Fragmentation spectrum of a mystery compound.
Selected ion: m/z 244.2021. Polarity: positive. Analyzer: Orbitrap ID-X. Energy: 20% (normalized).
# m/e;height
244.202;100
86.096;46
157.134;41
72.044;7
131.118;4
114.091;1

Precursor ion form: [M+H]+. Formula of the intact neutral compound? C12H25N3O2. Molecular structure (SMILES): CCC(C)C(N)C(=O)NCCN1CCOCC1.
